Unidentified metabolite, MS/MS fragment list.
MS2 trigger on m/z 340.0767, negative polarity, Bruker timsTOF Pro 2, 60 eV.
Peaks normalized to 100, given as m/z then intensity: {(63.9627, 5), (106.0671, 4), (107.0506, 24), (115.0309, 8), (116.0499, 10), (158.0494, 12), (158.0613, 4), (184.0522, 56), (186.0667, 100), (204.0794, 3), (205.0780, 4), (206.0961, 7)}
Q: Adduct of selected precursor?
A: [M-H]-
Q: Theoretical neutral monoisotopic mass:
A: 341.0834
Q: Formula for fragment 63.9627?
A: O2S-
Q: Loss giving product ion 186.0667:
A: C7H6O2S
Q: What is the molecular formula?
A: C17H15N3O3S
Q: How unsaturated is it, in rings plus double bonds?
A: 12
Q: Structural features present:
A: aniline nitrogen; sulfonamide; benzene ring
Q: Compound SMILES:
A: c1(S(=O)(=O)Nc2cccc(-c3ccc(=O)[nH]n3)c2)ccc(C)cc1
